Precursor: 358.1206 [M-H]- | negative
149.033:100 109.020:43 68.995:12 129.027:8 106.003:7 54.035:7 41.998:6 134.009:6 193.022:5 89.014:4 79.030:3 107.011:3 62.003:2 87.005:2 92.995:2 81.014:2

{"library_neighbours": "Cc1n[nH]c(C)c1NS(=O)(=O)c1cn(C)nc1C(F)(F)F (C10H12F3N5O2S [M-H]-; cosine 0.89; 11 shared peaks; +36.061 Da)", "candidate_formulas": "C16H20F3N3OS (-0.1 ppm), C10H22FN5O6S (+1.1 ppm), C11H18FN9O2S (-2.6 ppm), C18H21ClF3NO (+4.2 ppm); 44 CHNOPSFCl formulas within 5 ppm", "formula": "C16H20F3N3OS", "fragments": "149.033 C5H4F3N2-; 109.020 C5H2FN2-; 68.995 CF3-", "class": "Organoheterocyclic compounds > Azoles > Pyrazoles", "smiles": "CC(C)CC(C)c1sccc1NC(=O)c1cn(C)nc1C(F)(F)F", "name": "Penthiopyrad", "instrument": "Orbitrap ID-X", "collision_energy": "NCE 60%"}
